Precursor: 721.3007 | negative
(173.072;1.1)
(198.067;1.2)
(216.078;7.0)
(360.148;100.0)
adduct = [2M-H]-
formula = C20H19N5O2
fragments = 360.148 C20H18N5O2-; 216.078 C11H10N3O2-
rdbe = 14
smiles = Cc1ccc2[nH]c(CNC(=O)c3ccc4c(c3)[nH]c(=O)n4C3CC3)nc2c1
instrument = Bruker timsTOF Pro 2
collision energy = stepped 20/40/60 eV
ccs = 265.1
